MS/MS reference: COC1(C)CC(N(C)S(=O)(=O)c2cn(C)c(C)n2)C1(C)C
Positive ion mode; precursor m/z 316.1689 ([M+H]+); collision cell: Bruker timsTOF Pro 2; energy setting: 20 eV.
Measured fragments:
95.0859=23 [C7H11+]
110.0963=2 [C7H12N+]
124.1124=18 [C8H14N+]
125.1201=25 [C8H15N+]
127.1121=9 [C8H15O+]
143.0278=4 [C5H7N2OS+]
159.0228=3
161.0385=3
190.0649=100
284.1433=17 [C13H22N3O2S+]
316.1694=4 [C14H26N3O3S+]
